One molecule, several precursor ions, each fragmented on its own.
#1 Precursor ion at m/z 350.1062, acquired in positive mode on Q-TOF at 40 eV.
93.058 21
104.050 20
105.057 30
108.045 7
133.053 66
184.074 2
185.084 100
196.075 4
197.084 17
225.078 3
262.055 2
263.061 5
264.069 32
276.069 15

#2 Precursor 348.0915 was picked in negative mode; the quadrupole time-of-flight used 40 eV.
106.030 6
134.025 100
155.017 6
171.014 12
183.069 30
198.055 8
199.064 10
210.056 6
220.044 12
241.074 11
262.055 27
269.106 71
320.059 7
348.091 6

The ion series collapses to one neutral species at 349.0989 from 350.1062 as [M+H]+, 349.0988 from 348.0915 as [M-H]-.
Formula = C17H19NO5S
Fragments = from the [M-H]- precursor, 269.106 C16H15NO3-, 262.055 C13H12NO3S-, 220.044 C11H10NO2S-, 171.014 C7H7O3S-, 134.025 C7H4NO2-
Smiles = CCOCC(=O)Nc1ccc(Oc2ccc(S(C)(=O)=O)cc2)cc1
